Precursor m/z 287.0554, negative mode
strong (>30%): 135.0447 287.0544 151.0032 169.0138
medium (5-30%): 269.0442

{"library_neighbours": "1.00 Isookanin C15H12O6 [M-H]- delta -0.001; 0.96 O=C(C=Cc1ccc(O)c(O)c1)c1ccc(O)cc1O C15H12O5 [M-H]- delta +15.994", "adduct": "[M-H]-", "formula": "C15H12O6", "fragments": "269.0442 C15H9O5-; 151.0032 C7H3O4-; 135.0447 C8H7O2-", "class": "Chalcones and dihydrochalcones", "name": "Okanin", "smiles": "c1(C(=O)C=Cc2ccc(O)c(O)c2)ccc(O)c(O)c1O", "instrument": "Orbitrap ID-X", "collision_energy": "20% (normalized)"}
